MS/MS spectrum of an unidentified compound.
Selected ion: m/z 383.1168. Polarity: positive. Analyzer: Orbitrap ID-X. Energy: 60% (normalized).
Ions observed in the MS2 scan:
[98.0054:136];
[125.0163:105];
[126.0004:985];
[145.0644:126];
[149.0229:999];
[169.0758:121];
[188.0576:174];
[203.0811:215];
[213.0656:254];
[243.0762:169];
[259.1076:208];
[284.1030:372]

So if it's [M+H]+, the molecule itself is 383.1168 - 1.0073 = 382.1095 Da.
Candidate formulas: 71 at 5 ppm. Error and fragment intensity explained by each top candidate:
C16H22ClF3N2OS +0.5 ppm, 97%
C14H19ClN8OS +1.1 ppm, 90%
C19H18N4O3S -1.1 ppm, 100%
C10H20FN8O3PS -1.4 ppm, 100%
C11H20ClFN8O2S -1.9 ppm, 91%
Candidate C19H18N4O3S preferred (-1.1 ppm, RDBE 13); candidates such as C10H20FN8O3PS achieve the same coverage only with more heteroatom kinds.
Interpretation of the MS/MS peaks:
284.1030 C15H14N3O3+, loss of C4H5NS
213.0656 C12H9N2O2+, loss of C7H10N2OS
203.0811 C11H11N2O2+, loss of C8H8N2OS
188.0576 C10H8N2O2+, loss of C9H11N2OS
169.0758 C11H9N2+, loss of C8H10N2O3S
126.0004 C5H4NOS+, loss of C14H15N3O2
125.0163 C5H5N2S+, loss of C14H14N2O3
98.0054 C4H4NS+, loss of C15H15N3O3
So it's c1cccc(OC)c1-c1ccc(=O)n(C2CN(C(=O)c3scnc3C)C2)n1, which fits C19H18N4O3S.
